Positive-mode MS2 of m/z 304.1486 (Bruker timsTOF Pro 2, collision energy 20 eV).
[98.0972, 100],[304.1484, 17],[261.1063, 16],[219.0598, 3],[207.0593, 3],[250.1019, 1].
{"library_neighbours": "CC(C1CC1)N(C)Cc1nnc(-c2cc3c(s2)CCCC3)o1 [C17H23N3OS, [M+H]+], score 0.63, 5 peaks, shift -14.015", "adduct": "[M+H]+", "neutral_mass": "303.1405", "candidate_formulas": "C16H21N3OS (+2.6 ppm), C8H17F4N7O (-5.8 ppm), C13H19F2N3O3 (+6.2 ppm), C10H24Cl2FN5 (+6.7 ppm); 29 CHNOPSFCl formulas within 10 ppm", "formula": "C16H21N3OS", "rdbe": "8", "groups": "tertiary amine, thiophene", "smiles": "CN(Cc1nnc(-c2cc3c(s2)CCCC3)o1)CC1CC1"}
